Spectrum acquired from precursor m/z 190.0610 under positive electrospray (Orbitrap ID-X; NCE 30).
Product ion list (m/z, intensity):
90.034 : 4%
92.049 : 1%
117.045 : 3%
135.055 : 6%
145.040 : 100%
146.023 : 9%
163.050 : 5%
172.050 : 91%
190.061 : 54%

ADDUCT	[M+H]+
FORMULA	C9H7N3O2
SMILES	c1(-n2cncn2)ccccc1C(=O)O
NAME	2-(1H-1,2,4-triazol-1-yl)benzoic acid
